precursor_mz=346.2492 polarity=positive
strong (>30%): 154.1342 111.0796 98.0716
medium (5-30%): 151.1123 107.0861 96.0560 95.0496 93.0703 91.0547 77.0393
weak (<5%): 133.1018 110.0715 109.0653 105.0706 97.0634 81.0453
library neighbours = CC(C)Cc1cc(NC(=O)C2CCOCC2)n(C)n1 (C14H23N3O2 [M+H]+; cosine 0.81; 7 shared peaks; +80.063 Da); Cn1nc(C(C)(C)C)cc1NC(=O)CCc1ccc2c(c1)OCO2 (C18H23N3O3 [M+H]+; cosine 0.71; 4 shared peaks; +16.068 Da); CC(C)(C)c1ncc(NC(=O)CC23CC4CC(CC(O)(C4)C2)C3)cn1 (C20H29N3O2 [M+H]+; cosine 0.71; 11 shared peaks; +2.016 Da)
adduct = [M+H]+
formula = C20H31N3O2
fragments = 154.1342 C8H16N3+; 111.0796 C7H11O+; 98.0716 C4H8N3+
groups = amide; alcohol; pyrazole
smiles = CC(C)Cc1cc(NC(=O)CC23CC4CC(CC(O)(C4)C2)C3)n(C)n1
name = 2-(3-hydroxyadamantan-1-yl)-N-[1-methyl-3-(2-methylpropyl)-1H-pyrazol-5-yl]acetamide
instrument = Bruker timsTOF Pro 2
collision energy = 60 eV
ccs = 194.1
